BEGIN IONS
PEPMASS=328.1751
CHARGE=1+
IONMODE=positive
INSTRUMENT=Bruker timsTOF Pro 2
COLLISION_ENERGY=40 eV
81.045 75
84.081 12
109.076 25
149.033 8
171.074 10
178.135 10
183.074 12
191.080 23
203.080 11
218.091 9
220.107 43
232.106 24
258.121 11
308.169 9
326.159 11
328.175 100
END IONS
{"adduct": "[M+H]+", "formula": "C15H20F3N5", "precursor_ion": "C15H21F3N5+", "smiles": "FC(F)(F)c1cc(C2CCCN(CCCc3cn[nH]c3)C2)n[nH]1"}
